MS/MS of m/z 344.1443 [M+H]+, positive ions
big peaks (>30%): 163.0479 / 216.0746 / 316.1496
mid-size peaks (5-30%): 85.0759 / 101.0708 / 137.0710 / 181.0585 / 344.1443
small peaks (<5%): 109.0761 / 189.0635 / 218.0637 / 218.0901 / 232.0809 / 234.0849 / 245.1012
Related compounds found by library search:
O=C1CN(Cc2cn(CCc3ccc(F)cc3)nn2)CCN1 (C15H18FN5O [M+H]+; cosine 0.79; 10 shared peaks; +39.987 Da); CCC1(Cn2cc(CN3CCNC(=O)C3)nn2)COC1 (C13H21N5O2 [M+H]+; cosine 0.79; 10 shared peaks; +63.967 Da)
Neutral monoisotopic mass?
343.1368
From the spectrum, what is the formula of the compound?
C13H16F3N7O
Write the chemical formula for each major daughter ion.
316.1496 C12H17F3N7+, 218.0637 C7H7F3N5+, 163.0479 C6H6F3N2+, 101.0708 C4H9N2O+, 85.0759 C4H9N2+
What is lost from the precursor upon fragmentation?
CO (carbon monoxide) to 316.1496
Which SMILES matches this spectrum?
Cn1nc(Cn2cc(CN3CCNC(=O)C3)nn2)cc1C(F)(F)F
Instrument:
Orbitrap ID-X
CE:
20% (normalized)
